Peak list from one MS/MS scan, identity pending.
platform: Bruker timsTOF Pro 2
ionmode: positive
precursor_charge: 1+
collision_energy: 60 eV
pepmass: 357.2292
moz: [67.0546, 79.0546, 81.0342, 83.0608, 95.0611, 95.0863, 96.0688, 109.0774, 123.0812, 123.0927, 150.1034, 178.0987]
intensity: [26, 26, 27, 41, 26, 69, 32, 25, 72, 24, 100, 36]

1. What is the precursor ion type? [M+H]+
2. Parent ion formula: C20H29N4O2+
3. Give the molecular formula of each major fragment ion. 178.0987 C9H12N3O+, 150.1034 C8H12N3+, 123.0812 C8H11O+, 96.0688 C5H8N2+, 95.0863 C7H11+, 83.0608 C4H7N2+, 81.0342 C5H5O+, 67.0546 C5H7+
4. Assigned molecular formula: C20H28N4O2
5. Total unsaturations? 9
6. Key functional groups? amide; lactam; imidazole
7. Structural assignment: Cn1ccnc1C1C(NC(=O)C=C2CCCCC2)CCC(=O)N1C1CC1
8. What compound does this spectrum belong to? 2-cyclohexylidene-N-[(2R,3R)-1-cyclopropyl-2-(1-methyl-1H-imidazol-2-yl)-6-oxopiperidin-3-yl]acetamide
